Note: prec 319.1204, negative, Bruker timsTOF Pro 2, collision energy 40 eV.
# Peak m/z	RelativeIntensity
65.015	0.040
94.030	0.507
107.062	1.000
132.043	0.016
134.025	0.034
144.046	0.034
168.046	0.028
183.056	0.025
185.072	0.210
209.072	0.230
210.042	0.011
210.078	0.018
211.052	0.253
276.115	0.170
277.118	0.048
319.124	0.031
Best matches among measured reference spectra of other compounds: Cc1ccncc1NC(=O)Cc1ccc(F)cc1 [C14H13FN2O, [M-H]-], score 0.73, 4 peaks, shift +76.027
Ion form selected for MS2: [M-H]-
What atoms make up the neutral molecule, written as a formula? C18H16N4O2
Structure, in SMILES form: C(=O)(Nc1cccc(Oc2ccncc2)c1)c1cc(C2CC2)[nH]n1
What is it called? 5-cyclopropyl-N-[3-(pyridin-4-yloxy)phenyl]-1H-pyrazole-3-carboxamide
